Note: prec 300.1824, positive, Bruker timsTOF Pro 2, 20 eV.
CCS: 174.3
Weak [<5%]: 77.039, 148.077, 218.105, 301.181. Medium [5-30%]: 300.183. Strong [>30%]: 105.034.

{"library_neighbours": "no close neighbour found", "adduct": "[M+H]+", "candidate_formulas": "C16H21N5O (+1.7 ppm), C12H27ClFN3O2 (-8.2 ppm), C9H26N5O4P (+9.6 ppm); 17 CHNOPSFCl formulas within 10 ppm", "formula": "C16H21N5O", "precursor_ion": "C16H22N5O+", "fragments": "218.105 C10H12N5O+, 105.034 C7H5O+", "smiles": "CCC=CCCn1nnc(CN(C)C(=O)c2ccccc2)n1", "name": "N-{[2-(hex-3-en-1-yl)-2H-1,2,3,4-tetrazol-5-yl]methyl}-N-methylbenzamide"}
